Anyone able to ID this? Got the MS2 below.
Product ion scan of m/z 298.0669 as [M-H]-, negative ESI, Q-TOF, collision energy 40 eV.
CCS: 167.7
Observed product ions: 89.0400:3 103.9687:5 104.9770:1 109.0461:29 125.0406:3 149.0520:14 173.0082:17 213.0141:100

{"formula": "C12H14FN3O3S", "groups": "aniline nitrogen; sulfonamide; benzene ring; aryl fluoride", "smiles": "Cc1ccc(S(=O)(=O)Nc2nnc(C(C)C)o2)cc1F"}
